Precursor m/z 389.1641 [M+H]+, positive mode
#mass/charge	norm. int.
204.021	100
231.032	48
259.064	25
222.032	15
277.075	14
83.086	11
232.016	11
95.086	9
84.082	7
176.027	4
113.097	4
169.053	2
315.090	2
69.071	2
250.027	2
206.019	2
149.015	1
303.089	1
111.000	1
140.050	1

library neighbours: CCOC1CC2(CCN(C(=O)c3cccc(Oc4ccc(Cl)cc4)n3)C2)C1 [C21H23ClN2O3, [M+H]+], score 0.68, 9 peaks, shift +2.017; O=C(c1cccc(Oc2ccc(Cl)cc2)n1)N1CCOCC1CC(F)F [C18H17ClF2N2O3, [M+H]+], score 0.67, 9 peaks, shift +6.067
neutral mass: 388.1554
candidate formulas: C21H25ClF4 (-3.3 ppm), C21H25ClN2O3 (+3.7 ppm), C12H25FN4O9 (-9.6 ppm); 114 CHNOPSFCl formulas within 10 ppm
formula: C21H25ClN2O3
fragments: 277.075 C14H14ClN2O2+, 259.064 C14H12ClN2O+, 232.016 C12H7ClNO2+, 231.032 C12H8ClN2O+, 204.021 C11H7ClNO+, 95.086 C7H11+, 84.082 C5H10N+, 83.086 C6H11+
smiles: CCN(C(=O)c1cccc(Oc2ccc(Cl)cc2)n1)C1CCOC(C)(C)C1
instrument: Bruker timsTOF Pro 2
collision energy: 40 eV
